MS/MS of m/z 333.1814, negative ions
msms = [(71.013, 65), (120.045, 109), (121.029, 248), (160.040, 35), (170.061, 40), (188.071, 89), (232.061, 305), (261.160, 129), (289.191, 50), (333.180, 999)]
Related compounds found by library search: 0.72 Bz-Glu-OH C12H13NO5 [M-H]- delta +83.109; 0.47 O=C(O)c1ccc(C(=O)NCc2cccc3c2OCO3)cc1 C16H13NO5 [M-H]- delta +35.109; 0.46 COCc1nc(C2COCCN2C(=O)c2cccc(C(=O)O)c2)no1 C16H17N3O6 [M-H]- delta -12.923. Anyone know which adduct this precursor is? [M-H]-. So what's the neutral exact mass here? 334.1893. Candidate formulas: C18H26N2O4 (-1.7 ppm), C13H26F4N2O3 (+2.2 ppm), C18H29ClF2O (+3.5 ppm); 12 CHNOPSFCl formulas within 5 ppm. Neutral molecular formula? C18H26N2O4. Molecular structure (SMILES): CCCN(CCC)C(=O)C(CCC(=O)O)NC(=O)c1ccccc1. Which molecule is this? proglumide. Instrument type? Orbitrap ID-X. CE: NCE 20%.
